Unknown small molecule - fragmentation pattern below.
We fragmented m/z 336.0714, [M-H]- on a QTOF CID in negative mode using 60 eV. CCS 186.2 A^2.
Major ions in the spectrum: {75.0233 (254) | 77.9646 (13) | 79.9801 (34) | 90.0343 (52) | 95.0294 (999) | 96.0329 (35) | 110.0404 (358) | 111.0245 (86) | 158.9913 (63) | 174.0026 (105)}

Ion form [M-H]-; neutral M computed as 336.0714 + 1.0073 = 337.0787.
Accurate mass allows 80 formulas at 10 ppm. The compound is C16H16FNO4S (+0.8 ppm, 9 rings plus double bonds).
Reading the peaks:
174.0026 C6H5FNO2S-, loss of C10H10O2
95.0294 C6H4F-, loss of C10H11NO4S
79.9801 H2NO2S-, loss of C16H13FO2
75.0233 C6H3-, loss of C10H12FNO4S
These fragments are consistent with (2S)-2-(3-fluorobenzenesulfonamido)-4-phenylbutanoic acid, C16H16FNO4S (O=C(O)C(CCc1ccccc1)NS(=O)(=O)c1cccc(F)c1).
